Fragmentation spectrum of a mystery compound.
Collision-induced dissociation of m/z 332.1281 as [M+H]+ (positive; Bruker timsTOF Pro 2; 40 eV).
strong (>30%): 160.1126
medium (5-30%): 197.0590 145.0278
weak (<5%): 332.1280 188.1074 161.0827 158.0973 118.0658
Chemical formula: C16H18ClN5O
What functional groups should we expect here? lactam, benzene ring, pyrimidine, aryl chloride
Which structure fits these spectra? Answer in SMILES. c1ccc(C)c(N2CCCC(Nc3ncnc(N)c3Cl)C2=O)c1
